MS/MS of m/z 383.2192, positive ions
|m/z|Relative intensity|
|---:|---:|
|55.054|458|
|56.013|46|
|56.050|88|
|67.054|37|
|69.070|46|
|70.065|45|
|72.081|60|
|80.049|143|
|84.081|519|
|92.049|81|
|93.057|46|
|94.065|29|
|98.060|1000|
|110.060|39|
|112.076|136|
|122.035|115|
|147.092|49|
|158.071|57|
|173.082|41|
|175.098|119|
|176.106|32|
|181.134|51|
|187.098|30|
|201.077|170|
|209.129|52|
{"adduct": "[M+H]+", "formula": "C20H26N6O2", "precursor_ion": "C20H27N6O2+", "diagnostic_ions": "84.081 = tetrahydropyridinium (piperidine type)", "smiles": "O=C(Nc1cnn(Cc2ccncc2)c1)C1CCCN(C(=O)N2CCCC2)C1", "instrument": "Orbitrap ID-X", "collision_energy": "60% (normalized)"}
